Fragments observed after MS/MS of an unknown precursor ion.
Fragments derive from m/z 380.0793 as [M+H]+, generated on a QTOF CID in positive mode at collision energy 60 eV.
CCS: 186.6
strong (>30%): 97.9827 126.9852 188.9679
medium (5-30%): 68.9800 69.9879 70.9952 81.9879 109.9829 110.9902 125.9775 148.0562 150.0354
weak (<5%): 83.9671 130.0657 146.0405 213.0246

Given [M+H]+, one obtains M = 380.0793 - 1.0073 = 379.0720 Da.
For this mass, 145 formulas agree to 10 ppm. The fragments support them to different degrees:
C18H16ClF2N3S -0.3 ppm, 100%
C8H14ClF4N9S +0.7 ppm, 100%
C15H19F2NO4S2 -0.9 ppm, 100%
C13H13F4N5O2S -1.5 ppm, 100%
C18H18FNO3S2 +2.1 ppm, 100%
No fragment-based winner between C18H18FNO3S2 and C18H16ClF2N3S; C18H18FNO3S2 is assigned (+2.1 ppm, RDBE 10).
Going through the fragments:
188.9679 C6H5O3S2+, loss of C12H14FN
150.0354 C8H5FNO+, loss of C10H14O2S2
148.0562 C9H7FN+, loss of C9H12O3S2
110.9902 C5H3OS+, loss of C13H16FNO2S
Substructure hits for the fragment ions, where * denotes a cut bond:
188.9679 *C(=O)c1ccc(S(C)(=O)=O)s1
110.9902 *C(=O)c1ccc(*)s1
Our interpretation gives 7'-fluoro-1'-(5-methanesulfonylthiophene-2-carbonyl)-1',2'-dihydrospiro[cyclopentane-1,3'-indole] (C18H18FNO3S2): CS(=O)(=O)c1ccc(C(=O)N2CC3(CCCC3)c3cccc(F)c32)s1
